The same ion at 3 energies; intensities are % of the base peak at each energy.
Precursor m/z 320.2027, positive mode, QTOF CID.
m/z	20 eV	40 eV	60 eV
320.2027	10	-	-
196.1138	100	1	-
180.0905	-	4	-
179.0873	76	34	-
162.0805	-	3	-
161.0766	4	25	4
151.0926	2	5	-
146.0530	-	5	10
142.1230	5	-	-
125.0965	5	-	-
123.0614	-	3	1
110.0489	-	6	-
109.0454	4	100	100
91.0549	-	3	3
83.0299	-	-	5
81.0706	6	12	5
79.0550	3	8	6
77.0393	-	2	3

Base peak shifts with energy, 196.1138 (C11H15FNO+) first, then 109.0454 (C7H6F+) at the top of the ramp.
1. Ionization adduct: [M+H]+
2. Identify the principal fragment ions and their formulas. 196.1138 C11H15FNO+; 179.0873 C11H12FO+; 161.0766 C11H10F+; 146.0530 C10H7F+; 109.0454 C7H6F+; 81.0706 C6H9+
3. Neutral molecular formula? C19H26FNO2
4. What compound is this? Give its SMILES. C=CCC1(NC(=O)CC(C)Cc2cccc(F)c2)CCOCC1
